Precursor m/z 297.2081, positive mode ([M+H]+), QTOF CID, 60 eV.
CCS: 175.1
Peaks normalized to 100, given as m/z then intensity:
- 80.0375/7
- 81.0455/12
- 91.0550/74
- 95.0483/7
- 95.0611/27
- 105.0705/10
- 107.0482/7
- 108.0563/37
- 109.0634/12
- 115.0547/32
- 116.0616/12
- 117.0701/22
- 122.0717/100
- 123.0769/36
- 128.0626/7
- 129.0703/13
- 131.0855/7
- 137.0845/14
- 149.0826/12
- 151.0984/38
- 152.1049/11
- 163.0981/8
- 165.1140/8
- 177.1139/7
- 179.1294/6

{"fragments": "151.0984 C7H11N4+; 137.0845 C6H9N4+; 129.0703 C10H9+; 122.0717 C6H8N3+; 117.0701 C9H9+; 115.0547 C9H7+; 108.0563 C5H6N3+; 91.0550 C7H7+", "formula": "C18H24N4", "groups": "aniline nitrogen, benzene ring, pyrimidine", "smiles": "CN(C)c1nccc(N2CCCC(c3ccccc3)CC2)n1"}
